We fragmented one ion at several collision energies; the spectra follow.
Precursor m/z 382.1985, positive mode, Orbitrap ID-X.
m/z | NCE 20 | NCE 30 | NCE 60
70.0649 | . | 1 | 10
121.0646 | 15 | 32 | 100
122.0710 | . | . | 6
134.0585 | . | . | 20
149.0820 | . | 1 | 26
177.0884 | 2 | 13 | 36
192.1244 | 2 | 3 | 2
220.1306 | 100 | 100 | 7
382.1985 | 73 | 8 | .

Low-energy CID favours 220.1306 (C9H14N7+), whereas high-energy CID favours 121.0646 (C8H9O+).
Question: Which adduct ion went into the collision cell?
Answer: [M+H]+
Question: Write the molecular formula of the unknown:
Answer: C19H23N7O2
Question: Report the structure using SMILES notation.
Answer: COc1ccc(CCC(=O)N2CCN(c3ncnc4c3nnn4C)CC2)cc1
